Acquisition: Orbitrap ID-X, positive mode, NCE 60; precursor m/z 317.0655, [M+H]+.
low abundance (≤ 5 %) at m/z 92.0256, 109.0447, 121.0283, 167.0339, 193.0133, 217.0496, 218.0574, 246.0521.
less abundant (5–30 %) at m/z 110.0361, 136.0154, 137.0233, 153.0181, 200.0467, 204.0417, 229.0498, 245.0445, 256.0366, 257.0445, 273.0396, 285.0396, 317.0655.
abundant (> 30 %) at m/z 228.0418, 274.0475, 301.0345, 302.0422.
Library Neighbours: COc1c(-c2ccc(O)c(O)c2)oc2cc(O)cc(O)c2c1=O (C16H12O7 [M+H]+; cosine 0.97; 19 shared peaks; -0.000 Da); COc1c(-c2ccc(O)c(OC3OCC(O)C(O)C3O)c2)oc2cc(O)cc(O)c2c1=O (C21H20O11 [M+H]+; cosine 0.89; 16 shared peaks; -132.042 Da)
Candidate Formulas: C16H12O7 (-0.3 ppm), C17H16O2S2 (-3.0 ppm), C15H10F2N4S (-3.8 ppm); 44 CHNOPSFCl formulas within 5 ppm
Formula: C16H12O7
Neutral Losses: CH3 (a methyl radical) to 302.0422
Diagnostic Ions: 153.0181 = flavonoid A-ring RDA ion (1,3A+)
Class: Phenylpropanoids and polyketides / Flavonoids
Np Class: Shikimates and Phenylpropanoids > Flavonoids > Flavonols
Groups: phenol, methoxy, benzene ring
Smiles: COc1cc(O)cc2oc(-c3ccc(O)c(O)c3)c(O)c(=O)c12
Name: Azaleatin
Reported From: Rhododendron luteum, Rhododendron dauricum, Carya illinoinensis, Rhododendron zoelleri and others
